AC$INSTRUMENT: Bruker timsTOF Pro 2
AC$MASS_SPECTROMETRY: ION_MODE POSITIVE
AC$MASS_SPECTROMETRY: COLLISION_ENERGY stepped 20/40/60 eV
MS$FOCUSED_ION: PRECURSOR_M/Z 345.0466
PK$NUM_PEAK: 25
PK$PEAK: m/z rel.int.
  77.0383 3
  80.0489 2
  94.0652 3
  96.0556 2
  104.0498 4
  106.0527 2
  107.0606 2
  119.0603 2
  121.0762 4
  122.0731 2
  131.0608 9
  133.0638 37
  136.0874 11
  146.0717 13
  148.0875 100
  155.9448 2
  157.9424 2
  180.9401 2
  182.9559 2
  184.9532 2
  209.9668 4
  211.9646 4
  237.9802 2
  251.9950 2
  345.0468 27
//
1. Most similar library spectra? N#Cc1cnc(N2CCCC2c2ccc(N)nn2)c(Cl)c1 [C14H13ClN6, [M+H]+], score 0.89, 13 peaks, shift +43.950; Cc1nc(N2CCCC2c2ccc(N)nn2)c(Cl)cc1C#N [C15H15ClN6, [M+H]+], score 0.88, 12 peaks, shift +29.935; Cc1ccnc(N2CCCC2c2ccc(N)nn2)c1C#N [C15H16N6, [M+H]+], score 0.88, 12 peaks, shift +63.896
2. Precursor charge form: [M+H]+
3. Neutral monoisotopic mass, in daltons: 344.0385
4. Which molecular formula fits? C14H13BrN6
5. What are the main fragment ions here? 148.0875 C8H10N3+; 146.0717 C8H8N3+; 136.0874 C7H10N3+; 133.0638 C7H7N3+; 131.0608 C8H7N2+
6. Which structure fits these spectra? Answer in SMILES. N#Cc1cc(Br)cnc1N1CCCC1c1ccc(N)nn1
